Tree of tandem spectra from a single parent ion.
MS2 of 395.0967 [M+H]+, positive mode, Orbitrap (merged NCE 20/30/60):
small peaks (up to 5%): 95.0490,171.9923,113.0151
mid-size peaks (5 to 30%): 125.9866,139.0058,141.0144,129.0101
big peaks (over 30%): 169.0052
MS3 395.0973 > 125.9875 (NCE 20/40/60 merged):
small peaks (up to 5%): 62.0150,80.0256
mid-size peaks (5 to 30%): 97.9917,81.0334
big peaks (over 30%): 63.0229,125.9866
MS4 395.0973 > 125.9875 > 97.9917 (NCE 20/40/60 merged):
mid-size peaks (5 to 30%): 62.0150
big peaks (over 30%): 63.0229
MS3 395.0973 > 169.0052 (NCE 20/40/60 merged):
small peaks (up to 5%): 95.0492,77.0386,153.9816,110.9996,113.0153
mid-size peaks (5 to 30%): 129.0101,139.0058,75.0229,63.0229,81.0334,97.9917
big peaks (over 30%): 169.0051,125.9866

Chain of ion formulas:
C19H18ClF2N2O3+ -(C11H12F2N2O)-> C8H6ClO2+
1. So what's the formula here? C19H17ClF2N2O3
2. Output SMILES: COc1ccc(Cl)cc1C(=O)N1CCN(C(=O)c2ccc(F)cc2F)CC1
